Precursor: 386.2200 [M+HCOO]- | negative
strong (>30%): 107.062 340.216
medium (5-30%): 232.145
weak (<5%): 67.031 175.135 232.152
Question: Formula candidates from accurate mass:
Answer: C19H27N5O (+0.7 ppm), C13H29F2N5O3 (-6.0 ppm), C12H32N5O4P (+7.6 ppm), C15H33ClFN3O2 (-8.0 ppm); 19 CHNOPSFCl formulas within 10 ppm
Question: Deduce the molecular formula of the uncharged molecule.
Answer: C19H27N5O
Question: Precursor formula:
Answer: C20H28N5O3-
Question: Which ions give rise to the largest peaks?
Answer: 340.216 C19H26N5O-; 232.145 C13H18N3O-; 107.062 C6H7N2-; 67.031 C3H3N2-
Question: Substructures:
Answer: amide; pyridine; piperidine; imidazole
Question: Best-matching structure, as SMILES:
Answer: Cc1ccc(N2CCC(C(=O)NCC(C)Cn3ccnc3)CC2)nc1
Question: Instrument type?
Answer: Bruker timsTOF Pro 2
Question: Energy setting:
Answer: 40 eV
Question: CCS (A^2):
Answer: 204.8
